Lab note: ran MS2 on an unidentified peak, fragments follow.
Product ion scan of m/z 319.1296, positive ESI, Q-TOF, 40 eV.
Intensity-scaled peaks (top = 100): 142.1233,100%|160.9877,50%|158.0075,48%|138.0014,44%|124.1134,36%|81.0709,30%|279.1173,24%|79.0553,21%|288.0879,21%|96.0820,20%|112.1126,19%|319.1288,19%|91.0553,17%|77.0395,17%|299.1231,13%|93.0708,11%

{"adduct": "[M+H]+", "formula": "C14H20F2N2O2S", "smiles": "CN1CCC(CCO)(NC(=O)c2ccsc2C(F)F)CC1"}
